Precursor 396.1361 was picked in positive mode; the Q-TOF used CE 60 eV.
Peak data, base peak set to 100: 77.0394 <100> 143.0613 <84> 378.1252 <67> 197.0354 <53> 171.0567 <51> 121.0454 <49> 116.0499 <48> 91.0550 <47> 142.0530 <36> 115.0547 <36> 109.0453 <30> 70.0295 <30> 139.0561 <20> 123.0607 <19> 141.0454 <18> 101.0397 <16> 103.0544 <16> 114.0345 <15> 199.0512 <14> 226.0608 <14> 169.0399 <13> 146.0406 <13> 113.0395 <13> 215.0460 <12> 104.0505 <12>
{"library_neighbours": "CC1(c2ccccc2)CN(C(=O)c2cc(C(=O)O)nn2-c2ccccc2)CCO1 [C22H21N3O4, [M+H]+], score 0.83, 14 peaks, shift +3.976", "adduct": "[M+H]+", "formula": "C21H18FN3O4", "fragments": "378.1252 C21H17FN3O3+, 139.0561 C8H8FO+, 123.0607 C8H8F+, 121.0454 C8H6F+, 116.0499 C8H6N+, 115.0547 C9H7+, 109.0453 C7H6F+, 70.0295 C3H4NO+", "neutral_losses": "H2O (water) to 378.1252", "diagnostic_ions": "109.0453 = fluorobenzyl", "smiles": "O=C(O)c1cc(C(=O)N2CCOC(c3ccccc3F)C2)n(-c2ccccc2)n1"}
